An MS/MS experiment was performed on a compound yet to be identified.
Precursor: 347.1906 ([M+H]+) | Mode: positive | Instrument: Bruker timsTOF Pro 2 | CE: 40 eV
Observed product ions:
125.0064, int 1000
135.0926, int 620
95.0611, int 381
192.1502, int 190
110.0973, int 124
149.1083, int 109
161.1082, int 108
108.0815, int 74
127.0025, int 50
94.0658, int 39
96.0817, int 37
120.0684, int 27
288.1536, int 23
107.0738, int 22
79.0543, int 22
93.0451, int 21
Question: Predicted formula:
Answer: C18H26N4OS
Question: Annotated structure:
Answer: Cc1ccsc1C(=O)N(C)CC1CCCN(C)C1c1cnn(C)c1
Question: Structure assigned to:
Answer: N,3-dimethyl-N-{[(2R,3S)-1-methyl-2-(1-methyl-1H-pyrazol-4-yl)piperidin-3-yl]methyl}thiophene-2-carboxamide
